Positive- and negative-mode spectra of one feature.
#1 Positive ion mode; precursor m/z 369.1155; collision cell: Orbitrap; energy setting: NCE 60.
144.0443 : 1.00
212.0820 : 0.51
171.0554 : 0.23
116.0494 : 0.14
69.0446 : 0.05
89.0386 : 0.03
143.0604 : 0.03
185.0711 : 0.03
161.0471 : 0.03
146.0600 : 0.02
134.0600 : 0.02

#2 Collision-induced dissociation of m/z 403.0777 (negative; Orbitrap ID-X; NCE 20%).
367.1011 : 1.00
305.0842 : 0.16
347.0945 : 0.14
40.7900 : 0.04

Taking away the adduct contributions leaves 368.1082 from 369.1155 as [M+H]+; 368.1083 from 403.0777 as [M+Cl]-.
FORMULA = C19H14F2N4O2
FRAGMENTS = from the [M+H]+ precursor, 212.0820 C12H10N3O+, 171.0554 C10H7N2O+, 143.0604 C9H7N2+, 116.0494 C8H6N+
SMILES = Cc1nnc(-c2cc3ccccc3n2CC(=O)Nc2ccc(F)cc2F)o1
